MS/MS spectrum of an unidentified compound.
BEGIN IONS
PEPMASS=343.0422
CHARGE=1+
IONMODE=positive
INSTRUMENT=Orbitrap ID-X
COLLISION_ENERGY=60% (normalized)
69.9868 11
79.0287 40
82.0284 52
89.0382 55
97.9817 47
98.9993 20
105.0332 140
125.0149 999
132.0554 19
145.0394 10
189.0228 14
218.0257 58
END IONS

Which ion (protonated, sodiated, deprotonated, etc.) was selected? [M+H]+
Monoisotopic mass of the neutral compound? 342.0342
Deduce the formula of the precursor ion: C16H12ClN4OS+
MS2 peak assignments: 218.0257 C9H6N4OS+, 125.0149 C7H6Cl+, 89.0382 C7H5+
Propose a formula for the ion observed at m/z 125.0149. C7H6Cl+
Determine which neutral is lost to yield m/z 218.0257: C7H6Cl
Do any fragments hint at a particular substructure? 125.0149 = chlorobenzyl
Which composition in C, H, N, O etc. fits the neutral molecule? C16H11ClN4OS
Hydrogen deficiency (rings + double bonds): 13
What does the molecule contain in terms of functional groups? thioether; benzene ring; furan; aryl chloride
Assigned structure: n1nc(SCc2cccc(Cl)c2)n2nc(-c3ccco3)ccc12
